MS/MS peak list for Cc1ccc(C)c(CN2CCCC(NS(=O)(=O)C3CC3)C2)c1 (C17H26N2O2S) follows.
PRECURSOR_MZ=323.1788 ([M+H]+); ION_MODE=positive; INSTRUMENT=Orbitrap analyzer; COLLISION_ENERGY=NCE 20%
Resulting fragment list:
#m/z (Th)	rel. int.
91.0538	0.066
119.0850	1.000
200.1067	0.058
202.1587	0.022
323.1788	0.709
